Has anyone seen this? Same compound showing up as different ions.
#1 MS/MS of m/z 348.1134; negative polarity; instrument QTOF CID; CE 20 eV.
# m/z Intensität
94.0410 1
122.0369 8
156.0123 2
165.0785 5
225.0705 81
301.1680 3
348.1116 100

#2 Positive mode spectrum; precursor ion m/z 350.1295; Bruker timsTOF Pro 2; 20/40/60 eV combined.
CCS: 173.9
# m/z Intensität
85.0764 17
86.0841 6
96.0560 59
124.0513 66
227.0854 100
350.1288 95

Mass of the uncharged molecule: 349.1207 from 348.1134 as [M-H]-; 349.1222 from 350.1295 as [M+H]+.
1. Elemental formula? C15H19N5O3S
2. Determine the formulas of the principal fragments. from the [M-H]- precursor, 225.0705 C10H13N2O2S-, 165.0785 C7H9N4O-, 122.0369 C5H4N3O-
3. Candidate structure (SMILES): c1cccc(S(=O)(=O)N2CCN(C(=O)CCc3nnc[nH]3)CC2)c1
